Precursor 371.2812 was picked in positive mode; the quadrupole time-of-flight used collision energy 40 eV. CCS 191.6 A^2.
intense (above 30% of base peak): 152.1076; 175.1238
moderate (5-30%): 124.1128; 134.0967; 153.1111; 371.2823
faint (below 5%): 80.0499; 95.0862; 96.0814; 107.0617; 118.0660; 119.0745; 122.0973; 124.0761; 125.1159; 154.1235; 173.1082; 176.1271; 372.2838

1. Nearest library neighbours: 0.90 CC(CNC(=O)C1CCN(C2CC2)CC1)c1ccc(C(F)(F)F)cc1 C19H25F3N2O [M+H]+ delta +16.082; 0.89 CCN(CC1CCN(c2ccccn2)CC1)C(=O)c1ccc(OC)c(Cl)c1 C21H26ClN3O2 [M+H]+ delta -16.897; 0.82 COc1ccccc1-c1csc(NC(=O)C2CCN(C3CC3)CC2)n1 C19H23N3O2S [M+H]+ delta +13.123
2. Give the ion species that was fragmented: [M+H]+
3. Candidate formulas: C22H34N4O (+1.8 ppm), C21H39ClN2O (-3.2 ppm), C17H34F4N4 (+5.3 ppm), C21H38O5 (+5.4 ppm), C14H35FN6O4 (+9.6 ppm); 16 CHNOPSFCl formulas within 10 ppm
4. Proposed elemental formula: C22H34N4O
5. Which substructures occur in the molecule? amide; tertiary amine; pyridine; piperidine
6. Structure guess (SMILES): CCN(CC1CCN(c2ccccn2)CC1)C(=O)C1CCN(C2CC2)CC1
